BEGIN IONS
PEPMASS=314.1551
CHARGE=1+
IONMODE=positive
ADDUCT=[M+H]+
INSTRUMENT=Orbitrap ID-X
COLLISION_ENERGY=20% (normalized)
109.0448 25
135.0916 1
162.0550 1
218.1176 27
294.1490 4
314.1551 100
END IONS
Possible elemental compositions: C19H20FNO2 (+0.1 ppm), C9H18F3N7O2 (+1.3 ppm), C10H23N3O8 (-2.2 ppm), C12H17F2N7O (+5.0 ppm); 17 CHNOPSFCl formulas within 5 ppm
Suggest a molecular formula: C19H20FNO2
Give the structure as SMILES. C(C)COc1cccc2c1CCN(Cc1ccc(F)cc1)C2=O
